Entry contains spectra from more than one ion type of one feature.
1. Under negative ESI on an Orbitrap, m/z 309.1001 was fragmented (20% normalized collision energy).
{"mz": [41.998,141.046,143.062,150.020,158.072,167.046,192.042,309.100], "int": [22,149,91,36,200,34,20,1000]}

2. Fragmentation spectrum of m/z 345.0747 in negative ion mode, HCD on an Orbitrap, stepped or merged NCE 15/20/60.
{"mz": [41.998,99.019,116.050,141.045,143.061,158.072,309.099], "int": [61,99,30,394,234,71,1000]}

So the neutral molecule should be 310.1074 from 309.1001 as [M-H]-; 310.1053 from 345.0747 as [M+Cl]-.
Which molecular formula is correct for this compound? C16H14N4O3. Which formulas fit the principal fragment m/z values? from the [M-H]- precursor, 167.046 C7H7N2O3-; 158.072 C9H8N3-; 150.020 C7H4NO3-; 143.062 C9H7N2-; 141.046 C9H5N2-. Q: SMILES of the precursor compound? O=C(CNC(=O)c1ccco1)NN=Cc1c[nH]c2ccccc12.
